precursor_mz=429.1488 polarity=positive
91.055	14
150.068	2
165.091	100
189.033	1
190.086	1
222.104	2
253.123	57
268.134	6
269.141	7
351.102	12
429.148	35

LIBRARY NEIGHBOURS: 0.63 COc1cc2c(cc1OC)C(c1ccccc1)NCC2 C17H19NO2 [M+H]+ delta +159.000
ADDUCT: [M+H]+
NEUTRAL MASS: 428.1406
FORMULA: C22H24N2O5S
FRAGMENTS: 253.123 C17H17O2+; 165.091 C10H13O2+; 91.055 C7H7+
GROUPS: methoxy; sulfonamide; benzene ring
SMILES: C1(c2ccccc2)c2cc(OC)c(OC)cc2CCN1S(=O)(=O)c1c(C)noc1C
INSTRUMENT: Bruker timsTOF Pro 2
COLLISION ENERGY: 20 eV
CCS: 197.4
